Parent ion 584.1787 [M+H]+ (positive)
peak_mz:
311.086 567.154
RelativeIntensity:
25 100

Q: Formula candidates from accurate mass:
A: C23H22F5N9O4 (-0.1 ppm), C31H29N5O3S2 (+0.4 ppm), C20H32ClFN7O8P (-1.4 ppm), C19H32F2N9O4PS2 (-1.7 ppm); 340 CHNOPSFCl formulas within 5 ppm
Q: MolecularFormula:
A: C31H29N5O3S2
Q: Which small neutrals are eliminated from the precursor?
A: H3N (ammonia) to 567.154
Q: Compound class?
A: Tetralins
Q: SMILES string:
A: NCc1ccc(OCCCc2sc(-c3ccc4c(c3)C(=NNc3nc5ccccc5s3)CCC4)nc2C(=O)O)cc1
Q: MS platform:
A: Orbitrap ID-X
Q: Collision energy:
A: 20% (normalized)
